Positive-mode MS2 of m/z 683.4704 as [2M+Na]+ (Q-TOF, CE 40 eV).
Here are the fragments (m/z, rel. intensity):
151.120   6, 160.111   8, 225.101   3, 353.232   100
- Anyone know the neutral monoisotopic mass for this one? 330.2420
- Best-fit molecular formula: C19H30N4O
- Major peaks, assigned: 353.232 C19H30N4NaO+; 225.101 C14H13N2O+; 160.111 C11H14N+; 151.120 C7H16N2Na+
- What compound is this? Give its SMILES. C1CCCN1c1ccccc1CNC(=O)N1CCCC(N(C)C)C1
- Compound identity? 3-(dimethylamino)-N-{[2-(pyrrolidin-1-yl)phenyl]methyl}piperidine-1-carboxamide
